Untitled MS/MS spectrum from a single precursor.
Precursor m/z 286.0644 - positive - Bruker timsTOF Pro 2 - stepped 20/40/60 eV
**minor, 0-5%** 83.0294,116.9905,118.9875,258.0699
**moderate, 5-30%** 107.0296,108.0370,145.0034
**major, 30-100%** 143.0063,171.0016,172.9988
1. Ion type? [M+H-NH3]+
2. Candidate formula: C13H16ClFN2O3
3. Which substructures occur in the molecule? amide, methoxy, benzene ring, aryl fluoride, aryl chloride
4. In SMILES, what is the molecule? C(=O)(c1cc(C)c(F)cc1Cl)N(CCOC)CC(N)=O
